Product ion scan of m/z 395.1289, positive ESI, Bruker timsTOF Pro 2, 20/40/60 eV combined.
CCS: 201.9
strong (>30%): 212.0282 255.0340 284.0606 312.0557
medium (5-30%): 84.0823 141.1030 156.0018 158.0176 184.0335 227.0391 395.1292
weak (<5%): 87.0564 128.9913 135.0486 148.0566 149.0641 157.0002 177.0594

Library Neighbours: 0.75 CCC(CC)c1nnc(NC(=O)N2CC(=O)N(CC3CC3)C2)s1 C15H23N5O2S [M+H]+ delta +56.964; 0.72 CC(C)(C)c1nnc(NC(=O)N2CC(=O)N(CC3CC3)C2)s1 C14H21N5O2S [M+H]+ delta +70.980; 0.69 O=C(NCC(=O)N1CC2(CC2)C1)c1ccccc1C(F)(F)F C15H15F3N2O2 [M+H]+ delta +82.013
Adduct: [M+H]+
Candidate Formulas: C18H20ClFN4O3 (+2.1 ppm), C9H25ClFN8O2PS (-3.8 ppm), C15H23F5O4S (-5.3 ppm), C9H21F3N8O2S2 (+8.9 ppm); 175 CHNOPSFCl formulas within 10 ppm
Formula: C18H20ClFN4O3
Fragments: 312.0557 C13H12ClFN3O3+; 284.0606 C12H12ClFN3O2+; 255.0340 C11H9ClFN2O2+; 227.0391 C10H9ClFN2O+; 212.0282 C10H8ClFNO+; 156.0018 C7H4ClFN+; 141.1030 C7H13N2O+; 84.0823 C5H10N+
Smiles: O=C1CN(C(=O)NC2CCN(c3ccc(F)c(Cl)c3)C2=O)CN1CC1CC1
